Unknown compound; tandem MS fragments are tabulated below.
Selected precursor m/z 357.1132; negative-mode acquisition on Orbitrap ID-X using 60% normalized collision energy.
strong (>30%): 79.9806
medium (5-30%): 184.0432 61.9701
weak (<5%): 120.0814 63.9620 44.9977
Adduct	[M+HCOO]-
Formula	C14H20N2O4S
Smiles	Cc1cc(S(N)(=O)=O)cc(C(=O)NCC2CCCO2)c1C
